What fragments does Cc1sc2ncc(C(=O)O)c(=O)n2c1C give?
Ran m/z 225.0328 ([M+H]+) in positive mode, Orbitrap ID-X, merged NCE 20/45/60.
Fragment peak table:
- +++ (above 30% of base peak): 53.0384 / 139.0323 / 157.0428 / 207.0222 / 225.0327
- ++ (5-30%): 70.9947
- + (below 5%): 71.9900
